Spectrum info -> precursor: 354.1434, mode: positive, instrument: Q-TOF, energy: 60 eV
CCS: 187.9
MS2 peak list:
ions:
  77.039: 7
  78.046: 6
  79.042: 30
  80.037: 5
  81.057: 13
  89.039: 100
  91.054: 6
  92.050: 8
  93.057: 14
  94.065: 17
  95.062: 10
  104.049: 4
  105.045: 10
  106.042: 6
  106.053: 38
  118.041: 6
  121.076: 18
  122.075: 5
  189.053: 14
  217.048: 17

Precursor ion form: [M+H]+
From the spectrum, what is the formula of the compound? C17H18F3N3O2
Inferred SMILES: CN(C)c1ccc(NC(=O)c2ccc(COCC(F)(F)F)cc2)nc1
